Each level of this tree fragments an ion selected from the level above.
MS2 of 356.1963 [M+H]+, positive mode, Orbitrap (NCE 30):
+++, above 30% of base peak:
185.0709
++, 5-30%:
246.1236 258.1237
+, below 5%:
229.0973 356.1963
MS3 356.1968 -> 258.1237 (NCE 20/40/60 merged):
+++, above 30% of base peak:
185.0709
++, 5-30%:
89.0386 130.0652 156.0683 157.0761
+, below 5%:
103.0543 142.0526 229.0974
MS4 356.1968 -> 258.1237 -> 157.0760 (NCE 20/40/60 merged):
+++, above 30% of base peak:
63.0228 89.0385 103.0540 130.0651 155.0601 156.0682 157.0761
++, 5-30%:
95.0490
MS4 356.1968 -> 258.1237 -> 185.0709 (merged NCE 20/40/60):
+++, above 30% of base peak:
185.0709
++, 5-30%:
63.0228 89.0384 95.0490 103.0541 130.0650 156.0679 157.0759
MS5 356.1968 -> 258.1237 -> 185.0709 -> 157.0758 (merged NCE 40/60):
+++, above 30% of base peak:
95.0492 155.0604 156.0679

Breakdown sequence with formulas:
C20H26N3O3+ -(C6H10O)-> C14H16N3O2+ -(C4H7NO2)-> C10H9N2+
C20H26N3O3+ -(C6H10O)-> C14H16N3O2+ -(C3H7NO)-> C11H9N2O+ -(CO)-> C10H9N2+
Formula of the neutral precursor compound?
C20H25N3O3
Compound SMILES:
Cc1cc(C(=O)N2CCOC3(CCOCC3)CC2)ccc1-n1cccn1
